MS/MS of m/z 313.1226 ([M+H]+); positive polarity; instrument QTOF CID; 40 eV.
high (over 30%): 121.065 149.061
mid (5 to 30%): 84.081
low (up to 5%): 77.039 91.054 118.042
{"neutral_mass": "312.1144", "formula": "C14H20N2O4S", "precursor_ion": "C14H21N2O4S+", "fragments": "149.061 C9H9O2+, 121.065 C8H9O+, 84.081 C5H10N+", "groups": "ester; methoxy; sulfonamide; benzene ring; piperidine", "smiles": "O=C(OC)c1ccc(CNS(=O)(=O)N2CCCCC2)cc1"}
